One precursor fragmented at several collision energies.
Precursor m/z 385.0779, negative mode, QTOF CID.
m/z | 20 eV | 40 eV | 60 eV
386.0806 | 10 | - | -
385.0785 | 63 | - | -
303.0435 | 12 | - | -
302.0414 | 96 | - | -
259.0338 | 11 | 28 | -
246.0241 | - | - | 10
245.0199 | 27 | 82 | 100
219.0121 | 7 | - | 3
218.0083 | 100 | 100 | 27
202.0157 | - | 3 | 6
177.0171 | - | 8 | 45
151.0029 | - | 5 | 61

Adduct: [M-H]-
Formula: C18H15FN4O3S
Smiles: C=CCNC(=O)NC(=O)COc1ncnc2scc(-c3ccc(F)cc3)c12
